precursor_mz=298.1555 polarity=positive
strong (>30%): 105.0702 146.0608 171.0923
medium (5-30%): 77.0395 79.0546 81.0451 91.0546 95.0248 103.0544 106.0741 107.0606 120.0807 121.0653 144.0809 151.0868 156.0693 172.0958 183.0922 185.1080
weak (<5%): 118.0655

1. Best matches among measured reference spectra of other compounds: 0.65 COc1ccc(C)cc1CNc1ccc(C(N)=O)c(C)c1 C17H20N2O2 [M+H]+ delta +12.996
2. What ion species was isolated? [M+H-H2O]+
3. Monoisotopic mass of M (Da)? 315.1583
4. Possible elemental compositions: C17H21N3O3 (+1.6 ppm), C13H25F3NO2P (+4.1 ppm), C12H21F4N3O2 (+5.7 ppm), C17H24ClF2N (+7.2 ppm); 34 CHNOPSFCl formulas within 10 ppm
5. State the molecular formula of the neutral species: C17H21N3O3
6. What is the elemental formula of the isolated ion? C17H20N3O2+
7. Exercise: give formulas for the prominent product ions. 151.0868 C8H11N2O+, 146.0608 C9H8NO+, 144.0809 C10H10N+, 121.0653 C8H9O+, 120.0807 C8H10N+, 107.0606 C6H7N2+, 105.0702 C8H9+, 81.0451 C4H5N2+
8. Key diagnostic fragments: 91.0546 = benzyl/tropylium
9. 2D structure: O=C(NCc1cccc(CO)c1)C1CCCOC1c1cn[nH]c1
10. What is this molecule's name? (2R,3R)-N-{[3-(hydroxymethyl)phenyl]methyl}-2-(1H-pyrazol-4-yl)oxane-3-carboxamide
11. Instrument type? Bruker timsTOF Pro 2
12. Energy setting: 40 eV
13. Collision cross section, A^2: 163.4
